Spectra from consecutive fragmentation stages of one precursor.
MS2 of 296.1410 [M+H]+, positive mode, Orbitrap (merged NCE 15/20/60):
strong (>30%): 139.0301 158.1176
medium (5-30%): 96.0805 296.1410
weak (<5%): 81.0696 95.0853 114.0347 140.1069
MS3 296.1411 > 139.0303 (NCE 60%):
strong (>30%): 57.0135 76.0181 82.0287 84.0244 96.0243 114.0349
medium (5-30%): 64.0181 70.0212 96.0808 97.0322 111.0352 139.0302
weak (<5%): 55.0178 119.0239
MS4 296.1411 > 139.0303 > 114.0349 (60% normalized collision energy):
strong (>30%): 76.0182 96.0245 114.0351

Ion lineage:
C14H19FN3O3+ -(C8H15NO2)-> C6H4FN2O+
- Which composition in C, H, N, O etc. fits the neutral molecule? C14H18FN3O3
- Structure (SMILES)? c1(F)cncc(NC(=O)N2CCCC(CCC(=O)O)C2)c1
